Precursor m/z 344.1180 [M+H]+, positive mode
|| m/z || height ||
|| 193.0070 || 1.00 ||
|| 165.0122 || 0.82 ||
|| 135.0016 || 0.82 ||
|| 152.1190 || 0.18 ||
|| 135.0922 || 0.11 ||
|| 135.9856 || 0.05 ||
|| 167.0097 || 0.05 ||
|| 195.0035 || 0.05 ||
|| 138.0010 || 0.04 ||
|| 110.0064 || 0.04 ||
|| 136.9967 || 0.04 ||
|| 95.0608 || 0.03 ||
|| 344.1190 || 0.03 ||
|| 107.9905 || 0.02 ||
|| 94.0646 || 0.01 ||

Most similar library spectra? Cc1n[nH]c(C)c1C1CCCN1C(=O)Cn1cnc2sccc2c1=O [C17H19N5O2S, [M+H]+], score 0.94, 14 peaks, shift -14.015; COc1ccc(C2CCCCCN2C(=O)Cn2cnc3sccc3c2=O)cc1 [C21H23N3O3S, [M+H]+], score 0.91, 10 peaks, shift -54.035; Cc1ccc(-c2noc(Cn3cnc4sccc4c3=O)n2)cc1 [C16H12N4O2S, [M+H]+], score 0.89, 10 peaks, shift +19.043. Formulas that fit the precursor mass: C16H17N5O2S (+1.2 ppm), C11H12F3N9O (-2.8 ppm), C12H20ClF6NO (-8.9 ppm); 69 CHNOPSFCl formulas within 10 ppm. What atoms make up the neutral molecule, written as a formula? C16H17N5O2S. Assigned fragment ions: 193.0070 C8H5N2O2S+; 165.0122 C7H5N2OS+; 135.0016 C6H3N2S+. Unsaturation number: 11. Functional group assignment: amide, pyrrolidine, thiophene, pyrazole, pyrimidine. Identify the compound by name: 3-{2-[2-(1-methyl-1H-pyrazol-4-yl)pyrrolidin-1-yl]-2-oxoethyl}-3H,4H-thieno[2,3-d]pyrimidin-4-one. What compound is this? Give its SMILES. C1CCN(C(=O)Cn2cnc3sccc3c2=O)C1c1cnn(C)c1. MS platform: Bruker timsTOF Pro 2. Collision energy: stepped 20/40/60 eV. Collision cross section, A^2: 175.3.
